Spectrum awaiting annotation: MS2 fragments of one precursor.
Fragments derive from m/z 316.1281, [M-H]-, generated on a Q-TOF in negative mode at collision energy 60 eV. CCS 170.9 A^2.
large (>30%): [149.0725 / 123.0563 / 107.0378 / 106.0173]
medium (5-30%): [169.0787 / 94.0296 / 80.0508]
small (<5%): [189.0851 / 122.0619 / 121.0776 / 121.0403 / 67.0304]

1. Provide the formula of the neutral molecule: C14H18F3N3O2
2. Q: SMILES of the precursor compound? O=C(NCc1ncccc1O)C1CCCN(CC(F)(F)F)C1
